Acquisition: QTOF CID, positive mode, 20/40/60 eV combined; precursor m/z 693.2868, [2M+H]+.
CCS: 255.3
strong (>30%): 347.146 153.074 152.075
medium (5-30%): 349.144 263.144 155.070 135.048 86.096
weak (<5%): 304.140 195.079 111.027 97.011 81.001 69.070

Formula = C15H26N2O3S2
Precursor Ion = C30H53N4O6S4+
Fragments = 347.146 C15H27N2O3S2+, 153.074 C9H13S+, 152.075 C5H14NO2S+, 135.048 C5H11O2S+, 97.011 C5H5S+, 86.096 C5H12N+, 81.001 CH5O2S+
Smiles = CC(CCS(C)(=O)=O)NC(=O)NC(c1cccs1)C(C)(C)C
